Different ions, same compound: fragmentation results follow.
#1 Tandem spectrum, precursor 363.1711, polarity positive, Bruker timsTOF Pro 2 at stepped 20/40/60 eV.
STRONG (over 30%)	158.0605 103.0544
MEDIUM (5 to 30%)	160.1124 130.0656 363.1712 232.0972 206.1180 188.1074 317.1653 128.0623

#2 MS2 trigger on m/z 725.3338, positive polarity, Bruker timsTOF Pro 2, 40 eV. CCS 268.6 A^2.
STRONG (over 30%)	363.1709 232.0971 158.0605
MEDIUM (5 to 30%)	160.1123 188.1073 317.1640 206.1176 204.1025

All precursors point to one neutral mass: 362.1638 from 363.1711 as [M+H]+, 362.1633 from 725.3338 as [2M+H]+.
Provide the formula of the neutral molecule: C22H22N2O3. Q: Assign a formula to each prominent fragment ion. from the [2M+H]+ precursor, 363.1709 C22H23N2O3+; 232.0971 C13H14NO3+; 188.1073 C12H14NO+; 160.1123 C11H14N+; 158.0605 C10H8NO+. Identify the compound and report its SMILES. c12ccc(C)cc1[nH]c(C(=O)N1CCC(C(=O)O)(c3ccccc3)CC1)c2.
